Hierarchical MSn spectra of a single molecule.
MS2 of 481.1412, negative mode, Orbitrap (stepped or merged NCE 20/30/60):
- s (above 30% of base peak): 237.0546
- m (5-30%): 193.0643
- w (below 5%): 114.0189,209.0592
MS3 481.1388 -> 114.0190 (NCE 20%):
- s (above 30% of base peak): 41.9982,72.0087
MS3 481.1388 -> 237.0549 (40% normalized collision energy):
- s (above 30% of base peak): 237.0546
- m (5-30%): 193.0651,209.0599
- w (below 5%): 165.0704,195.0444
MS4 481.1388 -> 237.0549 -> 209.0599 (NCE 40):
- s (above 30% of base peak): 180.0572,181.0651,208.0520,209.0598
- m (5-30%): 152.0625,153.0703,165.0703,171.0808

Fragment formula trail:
C28H21N2O6- -(C24H17NO3)-> C4H4NO3-
C28H21N2O6- -(C13H12N2O3)-> C15H9O3- -(CO)-> C14H9O2-
ADDUCT: [M-H]-
FORMULA: C28H22N2O6
CLASS: Neoflavones
SMILES: O=C(COc1ccc2c(-c3ccccc3)cc(=O)oc2c1)NC(Cc1c[nH]c2ccccc12)C(=O)O
